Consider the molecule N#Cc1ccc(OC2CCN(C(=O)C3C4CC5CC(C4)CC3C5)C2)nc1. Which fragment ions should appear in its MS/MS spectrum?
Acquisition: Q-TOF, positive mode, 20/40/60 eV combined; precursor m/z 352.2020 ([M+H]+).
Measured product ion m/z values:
large (above 30% of base peak) | 135.1173
medium (5-30%) | 93.0704	107.0860	190.0978	352.2022
small (below 5%) | 70.0657	79.0547	232.1701
